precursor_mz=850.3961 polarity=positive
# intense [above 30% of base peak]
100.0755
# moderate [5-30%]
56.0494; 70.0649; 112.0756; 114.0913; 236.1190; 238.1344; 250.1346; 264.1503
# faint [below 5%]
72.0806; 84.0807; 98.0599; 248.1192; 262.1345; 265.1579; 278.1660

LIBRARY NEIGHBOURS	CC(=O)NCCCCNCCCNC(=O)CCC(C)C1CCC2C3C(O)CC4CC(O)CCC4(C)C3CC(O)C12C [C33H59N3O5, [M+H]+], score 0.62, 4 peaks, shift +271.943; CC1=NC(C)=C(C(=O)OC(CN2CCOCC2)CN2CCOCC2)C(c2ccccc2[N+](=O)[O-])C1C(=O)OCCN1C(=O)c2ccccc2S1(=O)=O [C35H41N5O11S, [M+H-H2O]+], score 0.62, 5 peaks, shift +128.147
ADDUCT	[M+H]+
FORMULA	C46H55N7O7S
PRECURSOR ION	C46H56N7O7S+
FRAGMENTS	114.0913 C6H12NO+; 112.0756 C6H10NO+; 100.0755 C5H10NO+; 70.0649 C4H8N+; 56.0494 C3H6N+
SMILES	Cc1nn(C)c(COc2ccc(N3CCN(S(=O)(=O)N(C)C)CC3)cc2)c1-c1cccc2c(CCCOc3cccc4ccccc34)c(C(=O)O)n(CCN3CCOCC3)c12
INSTRUMENT	Orbitrap ID-X
COLLISION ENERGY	60% (normalized)
